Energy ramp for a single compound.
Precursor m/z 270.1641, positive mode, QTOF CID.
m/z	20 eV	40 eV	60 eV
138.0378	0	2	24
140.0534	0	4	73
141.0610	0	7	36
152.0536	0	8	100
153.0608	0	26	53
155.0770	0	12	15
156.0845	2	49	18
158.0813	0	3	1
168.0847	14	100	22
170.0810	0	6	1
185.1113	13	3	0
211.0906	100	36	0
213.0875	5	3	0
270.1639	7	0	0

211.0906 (C10H15N2OS+) is most intense at low collision energy but is overtaken by 152.0536 (C8H10NS+) at high collision energy.
Which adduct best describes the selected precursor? [M+H]+. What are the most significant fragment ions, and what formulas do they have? 211.0906 C10H15N2OS+, 185.1113 C9H17N2S+, 168.0847 C9H14NS+, 156.0845 C8H14NS+, 155.0770 C8H13NS+, 153.0608 C8H11NS+, 152.0536 C8H10NS+, 141.0610 C7H11NS+. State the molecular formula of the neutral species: C13H23N3OS. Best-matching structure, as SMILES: CC(C)NC(=O)NCCc1nc(C(C)(C)C)cs1.
